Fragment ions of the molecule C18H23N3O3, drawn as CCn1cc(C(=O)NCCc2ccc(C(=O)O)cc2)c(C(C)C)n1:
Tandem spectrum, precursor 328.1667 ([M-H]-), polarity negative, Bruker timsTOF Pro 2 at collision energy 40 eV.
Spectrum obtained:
91.056	6	C7H7-
94.054	4	C5H6N2-
95.026	8
109.078	100	C6H9N2-
111.056	6
137.108	8	C8H13N2-
152.083	18	C7H10N3O-
256.147	57	C15H18N3O-
